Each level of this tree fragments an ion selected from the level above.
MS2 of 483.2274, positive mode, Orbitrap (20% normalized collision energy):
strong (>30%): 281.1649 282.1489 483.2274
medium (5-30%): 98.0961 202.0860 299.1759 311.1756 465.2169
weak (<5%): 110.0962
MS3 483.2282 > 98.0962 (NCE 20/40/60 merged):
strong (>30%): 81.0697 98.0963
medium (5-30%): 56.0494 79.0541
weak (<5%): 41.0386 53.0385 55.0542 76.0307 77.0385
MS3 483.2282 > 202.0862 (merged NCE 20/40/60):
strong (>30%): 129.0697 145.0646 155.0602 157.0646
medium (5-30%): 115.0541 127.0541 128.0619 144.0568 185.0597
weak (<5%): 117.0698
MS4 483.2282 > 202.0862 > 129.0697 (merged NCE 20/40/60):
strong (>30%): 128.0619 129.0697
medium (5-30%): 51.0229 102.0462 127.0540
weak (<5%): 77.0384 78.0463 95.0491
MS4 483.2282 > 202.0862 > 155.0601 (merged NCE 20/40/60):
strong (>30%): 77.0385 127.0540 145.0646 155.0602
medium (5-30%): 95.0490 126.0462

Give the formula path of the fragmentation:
C30H31N2O4+ -(C24H19NO4)-> C6H12N+
C30H31N2O4+ -(C18H19NO2)-> C12H12NO2+ -(C2H3NO2)-> C10H9+
{"adduct": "[M+H]+", "formula": "C30H30N2O4", "smiles": "O=C(COc1ccc2ccccc2c1)NC1CCCCC1NC(=O)COc1ccc2ccccc2c1"}
